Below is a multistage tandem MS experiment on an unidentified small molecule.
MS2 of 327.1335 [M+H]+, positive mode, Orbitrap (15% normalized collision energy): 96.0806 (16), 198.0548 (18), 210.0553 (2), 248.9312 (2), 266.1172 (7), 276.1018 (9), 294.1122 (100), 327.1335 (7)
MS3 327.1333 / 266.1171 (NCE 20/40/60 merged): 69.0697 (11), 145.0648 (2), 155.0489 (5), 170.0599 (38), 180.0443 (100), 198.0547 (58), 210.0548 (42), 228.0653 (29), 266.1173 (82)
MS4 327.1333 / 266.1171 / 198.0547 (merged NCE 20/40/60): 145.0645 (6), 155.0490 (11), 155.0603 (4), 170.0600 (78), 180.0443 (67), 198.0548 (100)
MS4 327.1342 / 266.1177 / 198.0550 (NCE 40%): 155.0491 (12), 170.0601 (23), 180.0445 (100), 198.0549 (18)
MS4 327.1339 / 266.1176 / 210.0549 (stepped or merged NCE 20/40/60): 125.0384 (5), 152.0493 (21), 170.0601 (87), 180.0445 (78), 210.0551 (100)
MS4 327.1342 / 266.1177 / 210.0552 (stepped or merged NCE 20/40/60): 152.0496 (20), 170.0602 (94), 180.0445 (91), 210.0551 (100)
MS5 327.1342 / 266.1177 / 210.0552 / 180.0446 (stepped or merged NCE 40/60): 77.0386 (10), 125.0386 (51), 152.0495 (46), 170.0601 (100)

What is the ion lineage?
C18H19N2O4+, minus CH3NO2 gives C17H16NO2+, minus C5H8 gives C12H8NO2+
C18H19N2O4+, minus CH3NO2 gives C17H16NO2+, minus C5H8 gives C12H8NO2+
C18H19N2O4+, minus CH3NO2 gives C17H16NO2+, minus C4H8 gives C13H8NO2+, minus CH2O gives C12H6NO+
formula	C18H18N2O4
class	Isoquinolones and derivatives
smiles	O=C(CCCCCN1C(=O)c2cccc3cccc(c23)C1=O)NO
name	scriptaid
